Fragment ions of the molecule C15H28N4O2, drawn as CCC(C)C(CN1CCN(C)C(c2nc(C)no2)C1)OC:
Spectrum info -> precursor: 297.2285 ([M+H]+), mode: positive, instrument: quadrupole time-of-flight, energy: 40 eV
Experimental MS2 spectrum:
SMALL [up to 5%]: 198.1735. MEDIUM [5 to 30%]: 83.0618, 111.0925, 181.1710, 213.1974. LARGE [over 30%]: 97.0768, 98.0847, 124.1005.
